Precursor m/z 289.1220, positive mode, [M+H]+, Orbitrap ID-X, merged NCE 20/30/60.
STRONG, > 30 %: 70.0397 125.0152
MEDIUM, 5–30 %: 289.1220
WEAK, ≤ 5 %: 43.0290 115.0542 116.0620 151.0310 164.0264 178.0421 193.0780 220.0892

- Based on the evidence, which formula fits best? C15H17ClN4
- Chemical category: Benzenoids > Benzene and substituted derivatives > Halobenzenes
- Translate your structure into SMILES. C(n1cncn1)C(C#N)(CCCC)c1ccc(Cl)cc1
- Which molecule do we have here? Myclobutanil
